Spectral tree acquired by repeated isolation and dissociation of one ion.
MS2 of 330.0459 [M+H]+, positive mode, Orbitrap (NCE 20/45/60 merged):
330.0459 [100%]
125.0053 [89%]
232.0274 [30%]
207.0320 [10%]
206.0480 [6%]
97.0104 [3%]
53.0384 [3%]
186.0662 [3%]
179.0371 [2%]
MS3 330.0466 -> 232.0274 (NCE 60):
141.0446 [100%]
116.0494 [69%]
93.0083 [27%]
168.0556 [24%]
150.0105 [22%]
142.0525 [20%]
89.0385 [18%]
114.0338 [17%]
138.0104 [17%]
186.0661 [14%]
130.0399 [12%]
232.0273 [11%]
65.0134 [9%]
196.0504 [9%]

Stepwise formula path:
C16H13ClN3OS+ -(C5H6S)-> C11H7ClN3O+
Write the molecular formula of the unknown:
C16H12ClN3OS
Structure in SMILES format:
Cc1ccc(C(=O)Nc2cnc(-c3cccc(Cl)c3)nc2)s1
